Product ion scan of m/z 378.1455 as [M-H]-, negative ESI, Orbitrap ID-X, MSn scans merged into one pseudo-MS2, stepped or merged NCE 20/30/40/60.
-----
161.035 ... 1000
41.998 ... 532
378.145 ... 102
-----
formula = C21H21N3O4
smiles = COc1cccc(C2(NC(=O)CCn3c(=O)[nH]c(=O)c4ccccc43)CC2)c1
